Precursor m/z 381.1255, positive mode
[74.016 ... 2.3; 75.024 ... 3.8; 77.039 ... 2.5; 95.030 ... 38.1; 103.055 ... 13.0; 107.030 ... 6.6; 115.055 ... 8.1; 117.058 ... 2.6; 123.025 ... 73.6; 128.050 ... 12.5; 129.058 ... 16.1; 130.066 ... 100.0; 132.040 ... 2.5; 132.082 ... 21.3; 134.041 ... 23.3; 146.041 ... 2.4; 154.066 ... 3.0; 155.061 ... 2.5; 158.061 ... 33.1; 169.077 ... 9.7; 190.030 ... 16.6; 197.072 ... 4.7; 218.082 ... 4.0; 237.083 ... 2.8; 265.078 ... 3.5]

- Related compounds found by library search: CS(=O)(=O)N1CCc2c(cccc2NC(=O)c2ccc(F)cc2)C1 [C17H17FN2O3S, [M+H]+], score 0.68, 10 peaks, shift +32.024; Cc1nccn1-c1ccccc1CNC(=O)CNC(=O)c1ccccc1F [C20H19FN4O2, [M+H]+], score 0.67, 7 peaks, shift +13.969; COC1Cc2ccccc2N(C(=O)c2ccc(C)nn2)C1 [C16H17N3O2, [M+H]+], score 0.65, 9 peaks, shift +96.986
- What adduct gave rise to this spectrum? [M+H]+
- Mass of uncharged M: 380.1172
- What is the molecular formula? C21H17FN2O4
- Determine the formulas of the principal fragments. 265.078 C16H10FN2O+, 190.030 C10H5FNO2+, 134.041 C8H5FN+, 130.066 C9H8N+, 129.058 C9H7N+, 115.055 C9H7+, 95.030 C6H4F+
- How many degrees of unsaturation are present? 14
- Translate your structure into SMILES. COC(=O)C1CCN(C(=O)c2cc(-c3ccc(F)cc3)on2)c2ccccc21
- Instrument: Bruker timsTOF Pro 2
- Collision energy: 60 eV
- CCS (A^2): 186.3
